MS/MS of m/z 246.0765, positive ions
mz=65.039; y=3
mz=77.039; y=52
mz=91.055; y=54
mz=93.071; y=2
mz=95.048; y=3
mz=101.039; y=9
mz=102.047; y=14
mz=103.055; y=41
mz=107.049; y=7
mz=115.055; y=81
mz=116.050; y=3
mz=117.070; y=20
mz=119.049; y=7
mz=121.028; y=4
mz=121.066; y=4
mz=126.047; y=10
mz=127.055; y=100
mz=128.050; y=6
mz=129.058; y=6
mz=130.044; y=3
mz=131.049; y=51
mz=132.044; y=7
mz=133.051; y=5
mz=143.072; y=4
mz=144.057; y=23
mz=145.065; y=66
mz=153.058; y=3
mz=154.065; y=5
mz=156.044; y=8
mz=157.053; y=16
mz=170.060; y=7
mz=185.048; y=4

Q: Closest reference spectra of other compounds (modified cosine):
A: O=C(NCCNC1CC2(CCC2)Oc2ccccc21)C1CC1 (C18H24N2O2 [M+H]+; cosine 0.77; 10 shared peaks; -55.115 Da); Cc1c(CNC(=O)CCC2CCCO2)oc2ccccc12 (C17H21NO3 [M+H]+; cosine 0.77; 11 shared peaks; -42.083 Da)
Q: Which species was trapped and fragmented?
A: [M+H]+
Q: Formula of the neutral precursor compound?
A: C13H11NO4
Q: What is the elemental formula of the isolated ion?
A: C13H12NO4+
Q: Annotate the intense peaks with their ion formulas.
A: 185.048 C11H7NO2+, 170.060 C11H8NO+, 157.053 C10H7NO+, 156.044 C10H6NO+, 154.065 C11H8N+, 121.028 C7H5O2+, 77.039 C6H5+
Q: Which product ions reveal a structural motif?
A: 77.039 = phenyl
Q: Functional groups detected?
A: carboxylic acid; phenol; benzene ring; pyridine
Q: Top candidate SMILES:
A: Cc1[nH]c(=O)c(C(=O)O)cc1-c1ccc(O)cc1
Q: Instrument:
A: Bruker timsTOF Pro 2
Q: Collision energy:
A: 60 eV
Q: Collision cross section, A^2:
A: 154.6
